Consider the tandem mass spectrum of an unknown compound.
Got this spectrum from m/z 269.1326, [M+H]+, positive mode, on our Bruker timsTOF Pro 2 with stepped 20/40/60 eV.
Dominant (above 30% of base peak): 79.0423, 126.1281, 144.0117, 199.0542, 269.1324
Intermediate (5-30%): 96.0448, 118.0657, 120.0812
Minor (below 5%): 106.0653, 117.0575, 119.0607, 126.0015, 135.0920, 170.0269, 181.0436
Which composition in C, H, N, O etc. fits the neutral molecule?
C13H20N2O2S
Elucidated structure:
CC(C)C(C)N(C1CC1)S(=O)(=O)c1cccnc1
